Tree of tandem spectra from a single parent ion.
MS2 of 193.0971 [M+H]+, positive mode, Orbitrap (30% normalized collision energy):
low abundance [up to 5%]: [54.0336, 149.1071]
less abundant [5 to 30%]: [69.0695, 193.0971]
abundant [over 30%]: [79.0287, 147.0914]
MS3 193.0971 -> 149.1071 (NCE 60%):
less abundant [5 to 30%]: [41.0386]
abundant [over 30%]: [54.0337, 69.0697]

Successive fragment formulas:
C10H13N2O2+ -(CO2)-> C9H13N2+
Deduce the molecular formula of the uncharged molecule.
C10H12N2O2
Predicted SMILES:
O=C(O)c1ccnc(C2CCCC2)n1
